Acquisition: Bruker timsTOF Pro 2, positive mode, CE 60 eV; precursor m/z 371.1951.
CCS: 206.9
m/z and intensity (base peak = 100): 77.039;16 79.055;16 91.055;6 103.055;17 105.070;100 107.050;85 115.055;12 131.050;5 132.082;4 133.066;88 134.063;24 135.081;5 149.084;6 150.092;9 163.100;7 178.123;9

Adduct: [M+H]+
Neutral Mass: 370.1868
Precursor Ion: C19H26F3N2O2+
Fragments: 178.123 C11H16NO+; 150.092 C9H12NO+; 149.084 C9H11NO+; 131.050 C9H7O+; 105.070 C8H9+; 91.055 C7H7+; 77.039 C6H5+
Diagnostic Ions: 91.055 = benzyl/tropylium, 77.039 = phenyl
Formula: C19H25F3N2O2
Rdbe: 7
Groups: urea; benzene ring; trifluoromethyl
Name: 3-[(1R,2S)-2-(4-ethoxyphenyl)cyclopropyl]-1-[4-(trifluoromethyl)cyclohexyl]urea
Smiles: CCOc1ccc(C2CC2NC(=O)NC2CCC(C(F)(F)F)CC2)cc1
